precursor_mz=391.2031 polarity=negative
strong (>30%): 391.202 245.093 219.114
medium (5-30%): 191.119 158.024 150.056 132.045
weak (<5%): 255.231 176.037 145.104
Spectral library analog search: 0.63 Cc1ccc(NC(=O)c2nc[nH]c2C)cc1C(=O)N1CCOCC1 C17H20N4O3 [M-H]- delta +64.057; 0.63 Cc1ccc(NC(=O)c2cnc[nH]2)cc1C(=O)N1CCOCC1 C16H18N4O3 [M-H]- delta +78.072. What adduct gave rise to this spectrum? [M-H]-. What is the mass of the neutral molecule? 392.2100. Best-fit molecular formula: C24H28N2O3. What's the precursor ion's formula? C24H27N2O3-. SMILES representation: CC1(C(=O)Nc2ccc(CC(=O)N3CCOCC3)cc2)CCCc2ccccc21. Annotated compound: 1-methyl-N-{4-[2-(morpholin-4-yl)-2-oxoethyl]phenyl}-1,2,3,4-tetrahydronaphthalene-1-carboxamide. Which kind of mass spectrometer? Bruker timsTOF Pro 2. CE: 40 eV. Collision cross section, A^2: 204.9.
